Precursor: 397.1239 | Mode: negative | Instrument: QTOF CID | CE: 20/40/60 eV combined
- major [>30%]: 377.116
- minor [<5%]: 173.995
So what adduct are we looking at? [M-H]-. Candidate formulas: C21H20ClFN4O (+0.5 ppm), C11H23N6O8P (-0.8 ppm), C21H28ClFS2 (+1.7 ppm), C13H18N8O7 (+3.3 ppm); 163 CHNOPSFCl formulas within 10 ppm. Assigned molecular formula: C21H20ClFN4O. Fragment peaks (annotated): 377.116 C21H18ClN4O-. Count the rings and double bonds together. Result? 13. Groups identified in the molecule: amide, benzene ring, aryl fluoride, aryl chloride. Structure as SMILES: O=C(Cc1c(F)cccc1Cl)Nc1cccc(-c2nnc3n2CCCCC3)c1.
